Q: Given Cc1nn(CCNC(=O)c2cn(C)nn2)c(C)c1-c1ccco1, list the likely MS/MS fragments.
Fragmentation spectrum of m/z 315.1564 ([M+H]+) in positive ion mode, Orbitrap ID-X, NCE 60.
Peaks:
42.034 3
44.050 9
54.034 3
55.018 3
56.050 5
72.044 25
79.054 4
82.029 100
91.054 2
100.076 8
120.081 5
125.071 6
133.053 4
133.077 3
145.077 2
146.085 3
153.078 7
161.108 2
163.087 4
189.103 8
